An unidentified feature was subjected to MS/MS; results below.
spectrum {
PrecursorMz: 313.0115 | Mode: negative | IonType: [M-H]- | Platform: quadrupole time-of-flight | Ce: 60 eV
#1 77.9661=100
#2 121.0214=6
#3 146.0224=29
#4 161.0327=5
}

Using [M-H]-, the arithmetic 313.0115 + 1.0073 gives 314.0188 Da for M.
formula_candidates=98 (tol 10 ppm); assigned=C9H9F3N2O5S; error=+1.1 ppm; rdbe=5
Annotated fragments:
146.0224 C6H3F3N-, loss of C3H5NO5S
77.9661 NO2S-, loss of C9H8F3NO3
Here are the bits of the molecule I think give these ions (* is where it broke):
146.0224 *c1cccnc1C(F)(F)F
77.9661 *NS(*)(=O)=O
Matched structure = (2S)-2-hydroxy-3-[2-(trifluoromethyl)pyridine-3-sulfonamido]propanoic acid, C9H9F3N2O5S, O=C(O)C(O)CNS(=O)(=O)c1cccnc1C(F)(F)F
